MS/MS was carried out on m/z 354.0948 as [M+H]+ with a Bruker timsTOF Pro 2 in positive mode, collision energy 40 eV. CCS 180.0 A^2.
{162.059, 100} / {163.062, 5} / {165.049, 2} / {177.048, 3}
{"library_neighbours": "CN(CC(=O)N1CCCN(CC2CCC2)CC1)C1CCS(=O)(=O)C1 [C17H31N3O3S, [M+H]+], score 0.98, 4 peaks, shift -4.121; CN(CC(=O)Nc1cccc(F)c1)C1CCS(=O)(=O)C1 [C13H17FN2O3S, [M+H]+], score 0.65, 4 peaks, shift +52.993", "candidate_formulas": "C15H17ClFN5S (-0.6 ppm), C11H16FN3O9 (+1.3 ppm), C15H19N3O3S2 (+2.1 ppm); 100 CHNOPSFCl formulas within 10 ppm", "formula": "C15H19N3O3S2", "fragments": "177.048 C9H9N2S+, 162.059 C6H12NO2S+", "smiles": "Cc1ccc2nc(NC(=O)CN(C)C3CCS(=O)(=O)C3)sc2c1"}
